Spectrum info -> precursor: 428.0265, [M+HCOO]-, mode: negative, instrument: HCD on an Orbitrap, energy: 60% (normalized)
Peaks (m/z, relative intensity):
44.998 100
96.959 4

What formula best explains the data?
C15H15BrFN3O3
What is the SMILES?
OC1CC(c2nnc(CC)o2)N(C(=O)c2cc(F)cc(Br)c2)C1
Library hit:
(3R,5R)-1-(3-bromo-5-fluorobenzoyl)-5-(5-ethyl-1,3,4-oxadiazol-2-yl)pyrrolidin-3-ol
